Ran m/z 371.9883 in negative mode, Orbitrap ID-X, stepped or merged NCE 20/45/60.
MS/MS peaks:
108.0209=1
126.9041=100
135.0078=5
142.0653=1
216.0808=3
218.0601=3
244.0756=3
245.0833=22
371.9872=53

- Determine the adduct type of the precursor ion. [M-H]-
- What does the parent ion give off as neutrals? I (an iodine radical) to 245.0833; HI (hydrogen iodide) to 244.0756
- Molecular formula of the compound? C17H12INO
- Can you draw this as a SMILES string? C(=O)(c1ccc(I)cc1)c1c[nH]cc1-c1ccccc1
